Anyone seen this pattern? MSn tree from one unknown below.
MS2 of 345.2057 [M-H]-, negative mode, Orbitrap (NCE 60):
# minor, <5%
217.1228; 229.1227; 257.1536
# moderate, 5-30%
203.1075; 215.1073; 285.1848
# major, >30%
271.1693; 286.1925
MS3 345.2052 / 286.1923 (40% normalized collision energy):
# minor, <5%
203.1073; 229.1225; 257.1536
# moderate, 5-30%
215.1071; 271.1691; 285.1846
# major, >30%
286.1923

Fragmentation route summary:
C21H29O4-, minus C2H3O2 gives C19H26O2-
Question: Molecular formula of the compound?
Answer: C21H30O4
Question: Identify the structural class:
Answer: Prenol lipids / Diterpenoids
Question: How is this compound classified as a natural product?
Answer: Terpenoids; Diterpenoids
Question: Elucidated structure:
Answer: COC(=O)C12CCCC(C)(C)C1CCc1cc(C(C)C)c(O)c(O)c12
Question: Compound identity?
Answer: Methyl Carnosate
Question: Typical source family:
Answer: Lamiaceae
